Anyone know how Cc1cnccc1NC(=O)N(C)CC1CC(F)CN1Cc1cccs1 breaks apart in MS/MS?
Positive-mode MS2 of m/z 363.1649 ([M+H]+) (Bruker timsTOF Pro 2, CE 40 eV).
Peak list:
97.0109:999 C5H5S+
102.0715:39 C5H9FN+
135.0558:871 C7H7N2O+
198.0752:269 C10H13FNS+
229.1174:43 C11H18FN2S+
